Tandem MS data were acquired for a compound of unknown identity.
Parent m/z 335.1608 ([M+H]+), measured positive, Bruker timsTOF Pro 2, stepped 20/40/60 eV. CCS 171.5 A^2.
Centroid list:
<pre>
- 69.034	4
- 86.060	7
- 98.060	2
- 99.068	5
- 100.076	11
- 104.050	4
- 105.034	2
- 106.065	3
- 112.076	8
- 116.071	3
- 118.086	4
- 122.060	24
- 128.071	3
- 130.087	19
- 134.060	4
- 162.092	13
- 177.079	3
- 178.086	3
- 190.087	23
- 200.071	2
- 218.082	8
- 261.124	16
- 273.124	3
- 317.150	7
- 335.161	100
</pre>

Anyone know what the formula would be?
C17H22N2O5
Which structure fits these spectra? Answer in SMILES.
O=C(COc1cccc(N2CCCC2=O)c1)N1CCOC(CO)C1
